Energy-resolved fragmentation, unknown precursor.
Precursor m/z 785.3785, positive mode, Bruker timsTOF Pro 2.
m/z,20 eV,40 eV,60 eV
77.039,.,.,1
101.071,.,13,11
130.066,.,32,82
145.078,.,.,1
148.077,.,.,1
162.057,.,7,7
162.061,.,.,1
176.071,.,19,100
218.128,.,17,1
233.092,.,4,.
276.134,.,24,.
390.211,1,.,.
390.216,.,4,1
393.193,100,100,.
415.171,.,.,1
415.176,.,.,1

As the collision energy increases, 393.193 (C22H25N4O3+) gives way to 176.071 (C10H10NO2+) as the dominant ion.
Adduct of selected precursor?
[2M+H]+
Q: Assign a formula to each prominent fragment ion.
393.193 C22H25N4O3+, 276.134 C14H18N3O3+, 218.128 C12H16N3O+, 176.071 C10H10NO2+, 130.066 C9H8N+, 101.071 C4H9N2O+
Anyone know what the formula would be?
C22H24N4O3
Best-matching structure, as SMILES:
CCN(Cc1ccc2[nH]ccc2c1)C(=O)NC(C)c1ccc2c(c1)NC(=O)CO2
